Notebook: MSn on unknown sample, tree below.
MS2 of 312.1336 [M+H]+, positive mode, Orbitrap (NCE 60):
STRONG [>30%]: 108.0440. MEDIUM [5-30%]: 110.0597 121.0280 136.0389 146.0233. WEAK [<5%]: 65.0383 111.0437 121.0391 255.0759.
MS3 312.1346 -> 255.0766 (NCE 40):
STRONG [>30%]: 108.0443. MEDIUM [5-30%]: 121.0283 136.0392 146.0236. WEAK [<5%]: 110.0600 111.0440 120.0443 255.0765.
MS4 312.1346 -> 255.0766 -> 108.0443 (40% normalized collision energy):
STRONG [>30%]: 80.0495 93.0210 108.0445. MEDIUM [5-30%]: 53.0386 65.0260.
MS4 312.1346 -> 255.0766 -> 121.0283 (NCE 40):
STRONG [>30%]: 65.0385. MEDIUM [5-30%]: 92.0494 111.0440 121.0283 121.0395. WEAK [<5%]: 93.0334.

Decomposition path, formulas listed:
C17H18N3O3+ -(C3H7N)-> C14H11N2O3+ -(C8H5NO2)-> C6H6NO+
C17H18N3O3+ -(C3H7N)-> C14H11N2O3+ -(C7H6N2O)-> C7H5O2+
formula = C17H17N3O3
smiles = O=C(NC1CC1)c1ccc(NC(=O)c2cccc(=O)n2C)cc1
